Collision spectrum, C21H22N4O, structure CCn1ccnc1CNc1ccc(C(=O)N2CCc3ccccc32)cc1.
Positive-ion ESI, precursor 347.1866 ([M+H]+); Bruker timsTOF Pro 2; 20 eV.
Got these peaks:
peak_list = [(109.077, 1000), (347.187, 257), (120.045, 130), (228.150, 53), (228.113, 52), (81.045, 26)]
Ion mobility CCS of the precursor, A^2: 196.4
